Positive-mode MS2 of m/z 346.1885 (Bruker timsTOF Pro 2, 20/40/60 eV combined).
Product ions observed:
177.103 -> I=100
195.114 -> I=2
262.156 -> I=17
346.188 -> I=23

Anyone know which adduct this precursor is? [M+H]+
Neutral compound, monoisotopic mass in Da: 345.1801
State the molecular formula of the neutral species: C17H23N5O3
What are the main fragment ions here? 262.156 C14H20N3O2+, 177.103 C10H13N2O+
Compute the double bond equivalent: 9
Output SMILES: Cc1noc(C2CC(O)CN2C(=O)c2cc(C3CCCCC3)n[nH]2)n1
Any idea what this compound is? (3S,5R)-1-(3-cyclohexyl-1H-pyrazole-5-carbonyl)-5-(3-methyl-1,2,4-oxadiazol-5-yl)pyrrolidin-3-ol
